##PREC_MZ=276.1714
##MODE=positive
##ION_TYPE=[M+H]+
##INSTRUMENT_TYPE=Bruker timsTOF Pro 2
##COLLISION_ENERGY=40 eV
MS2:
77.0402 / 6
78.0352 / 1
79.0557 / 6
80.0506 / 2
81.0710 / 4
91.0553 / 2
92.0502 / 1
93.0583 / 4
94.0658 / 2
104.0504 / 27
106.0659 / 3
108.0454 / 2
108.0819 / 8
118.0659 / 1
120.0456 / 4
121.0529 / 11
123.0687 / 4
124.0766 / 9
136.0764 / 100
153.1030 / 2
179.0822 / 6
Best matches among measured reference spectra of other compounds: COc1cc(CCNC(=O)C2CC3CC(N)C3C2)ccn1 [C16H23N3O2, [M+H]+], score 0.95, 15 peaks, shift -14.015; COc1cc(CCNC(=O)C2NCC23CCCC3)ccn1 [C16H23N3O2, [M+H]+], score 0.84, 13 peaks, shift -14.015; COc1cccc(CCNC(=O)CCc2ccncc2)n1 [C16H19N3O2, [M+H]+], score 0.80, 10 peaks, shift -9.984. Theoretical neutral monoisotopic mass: 275.1634. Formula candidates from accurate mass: C15H21N3O2 (+2.7 ppm), C10H22ClN7 (+5.8 ppm), C10H21F4N3O (+7.4 ppm); 9 CHNOPSFCl formulas within 10 ppm. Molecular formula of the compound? C15H21N3O2. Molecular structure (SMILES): COc1cc(CCNC(=O)C2CC(N)C3CC23)ccn1.
